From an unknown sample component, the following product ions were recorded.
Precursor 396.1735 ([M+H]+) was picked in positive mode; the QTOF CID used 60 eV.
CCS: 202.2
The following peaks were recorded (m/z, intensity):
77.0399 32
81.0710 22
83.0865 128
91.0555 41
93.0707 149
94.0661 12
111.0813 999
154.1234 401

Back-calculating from [M+H]+, 396.1735 - 1.0073 yields a neutral mass of 395.1662 Da.
Mass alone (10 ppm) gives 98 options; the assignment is C19H23F2N3O4, error +1.4 ppm, RDBE 9.
Explaining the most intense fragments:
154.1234 C9H16NO+, loss of C10H8F2N2O3
111.0813 C7H11O+, loss of C12H13F2N3O3
83.0865 C6H11+, loss of C13H13F2N3O4
Substructures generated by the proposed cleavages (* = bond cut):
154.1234 *CN1CCC2(CCCOC2)C1
This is 2-({3-[4-(difluoromethoxy)-3-methoxyphenyl]-1,2,4-oxadiazol-5-yl}methyl)-7-oxa-2-azaspiro[4.5]decane (C19H23F2N3O4): COc1cc(-c2noc(CN3CCC4(CCCOC4)C3)n2)ccc1OC(F)F
